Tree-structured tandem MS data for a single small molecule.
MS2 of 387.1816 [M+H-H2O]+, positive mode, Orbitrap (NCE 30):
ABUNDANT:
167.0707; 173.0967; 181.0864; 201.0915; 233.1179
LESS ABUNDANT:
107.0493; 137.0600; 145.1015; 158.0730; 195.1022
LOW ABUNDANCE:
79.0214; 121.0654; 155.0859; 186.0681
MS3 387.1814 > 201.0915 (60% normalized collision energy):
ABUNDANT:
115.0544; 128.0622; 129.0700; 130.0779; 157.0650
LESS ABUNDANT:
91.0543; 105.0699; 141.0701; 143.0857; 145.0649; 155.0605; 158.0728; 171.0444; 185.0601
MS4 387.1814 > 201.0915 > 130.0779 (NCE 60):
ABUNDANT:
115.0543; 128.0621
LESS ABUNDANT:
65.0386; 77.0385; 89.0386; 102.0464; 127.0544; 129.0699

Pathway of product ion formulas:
C22H27O6+ -(C9H14O4)-> C13H13O2+ -(C3H3O2)-> C10H10+
Which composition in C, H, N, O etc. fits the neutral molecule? C22H28O7
Class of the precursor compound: Furanoid lignans / Tetrahydrofuran lignans
Which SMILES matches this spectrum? O1C(c2cc(OC)c(O)c(OC)c2)C(C)C(C)C1c1cc(OC)c(O)c(OC)c1
Identify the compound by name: Fragransin B2
What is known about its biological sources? Licaria aurea
